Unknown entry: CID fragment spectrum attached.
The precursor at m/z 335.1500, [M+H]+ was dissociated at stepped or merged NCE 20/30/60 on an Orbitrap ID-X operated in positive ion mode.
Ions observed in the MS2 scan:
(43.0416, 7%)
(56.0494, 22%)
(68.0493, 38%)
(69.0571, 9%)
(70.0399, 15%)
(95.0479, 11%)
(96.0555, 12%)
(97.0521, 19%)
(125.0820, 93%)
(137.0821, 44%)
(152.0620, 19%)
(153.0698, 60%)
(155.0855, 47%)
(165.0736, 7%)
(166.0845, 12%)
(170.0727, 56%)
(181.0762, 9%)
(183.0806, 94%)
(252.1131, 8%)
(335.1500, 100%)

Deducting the [M+H]+ adduct from the precursor gives 335.1500 - 1.0073 = 334.1427 Da.
28 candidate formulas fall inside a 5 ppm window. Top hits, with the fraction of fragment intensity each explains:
C9H16F2N10O2 +0.4 ppm, 97%
C19H18N4O2 -0.8 ppm, 99%
C10H20FN8O2P -1.1 ppm, 99%
C12H15FN10O +3.9 ppm, 99%
C16H19FN4O3 -4.2 ppm, 97%
Result: C19H18N4O2 (-0.8 ppm, RDBE 13). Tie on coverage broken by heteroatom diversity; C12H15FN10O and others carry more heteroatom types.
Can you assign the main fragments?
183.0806 C13H11O+, loss of C6H8N4O
170.0727 C12H10O+, loss of C7H9N4O
155.0855 C12H11+, loss of C7H8N4O2
153.0698 C12H9+, loss of C7H10N4O2
152.0620 C12H8+, loss of C7H11N4O2
137.0821 C6H9N4+, loss of C13H10O2
125.0820 C5H9N4+, loss of C14H10O2
68.0493 C4H6N+, loss of C15H13N3O2
56.0494 C3H6N+, loss of C16H13N3O2
Candidate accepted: O=C(COc1ccc(-c2ccccc2)cc1)N1CC(n2nccn2)C1, C19H18N4O2.
